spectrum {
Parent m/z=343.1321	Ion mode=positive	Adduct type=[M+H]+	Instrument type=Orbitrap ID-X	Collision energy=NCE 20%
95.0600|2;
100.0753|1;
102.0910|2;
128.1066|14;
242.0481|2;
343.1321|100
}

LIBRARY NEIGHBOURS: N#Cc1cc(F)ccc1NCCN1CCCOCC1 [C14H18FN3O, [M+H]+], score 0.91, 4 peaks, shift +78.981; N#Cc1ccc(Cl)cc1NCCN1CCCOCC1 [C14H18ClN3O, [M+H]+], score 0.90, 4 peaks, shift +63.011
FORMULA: C15H22N2O5S
SMILES: Cc1cc(C(=O)O)ccc1S(=O)(=O)NCCN1CCCOCC1
NAME: 3-methyl-4-{[2-(1,4-oxazepan-4-yl)ethyl]sulfamoyl}benzoic acid
